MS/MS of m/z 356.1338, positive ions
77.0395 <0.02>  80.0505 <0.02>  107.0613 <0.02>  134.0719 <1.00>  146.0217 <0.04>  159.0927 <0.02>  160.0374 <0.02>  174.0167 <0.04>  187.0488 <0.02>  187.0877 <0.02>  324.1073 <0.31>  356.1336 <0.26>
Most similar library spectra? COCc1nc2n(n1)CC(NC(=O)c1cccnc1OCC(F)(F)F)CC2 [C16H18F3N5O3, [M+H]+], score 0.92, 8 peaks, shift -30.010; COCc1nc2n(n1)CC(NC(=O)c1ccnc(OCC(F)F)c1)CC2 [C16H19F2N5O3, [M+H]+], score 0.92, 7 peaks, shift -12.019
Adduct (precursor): [M+H]+
Monoisotopic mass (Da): 355.1256
Elemental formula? C15H16F3N5O2
Assigned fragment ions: 324.1073 C14H13F3N5O+; 174.0167 C7H3F3NO+; 146.0217 C6H3F3N+
Structure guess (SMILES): COCc1nc2n(n1)CC(NC(=O)c1cccnc1C(F)(F)F)CC2
Instrument: Bruker timsTOF Pro 2
Collision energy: stepped 20/40/60 eV
CCS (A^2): 175.3
